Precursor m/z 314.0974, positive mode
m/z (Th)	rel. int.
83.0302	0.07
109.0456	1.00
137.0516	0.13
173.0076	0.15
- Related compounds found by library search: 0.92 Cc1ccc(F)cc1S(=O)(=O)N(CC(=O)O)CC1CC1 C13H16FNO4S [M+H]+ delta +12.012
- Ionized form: [M+H]+
- Formulas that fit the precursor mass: C13H16FN3O3S (+1.5 ppm), C16H15N3O2S (+5.2 ppm), C9H16FN3O8 (-6.4 ppm); 51 CHNOPSFCl formulas within 10 ppm
- From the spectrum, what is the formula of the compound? C13H16FN3O3S
- What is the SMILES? CCC(NS(=O)(=O)c1ccc(F)c(C)c1)c1noc(C)n1
- Instrument: Bruker timsTOF Pro 2
- Collision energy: 40 eV
- Collision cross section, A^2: 168.8
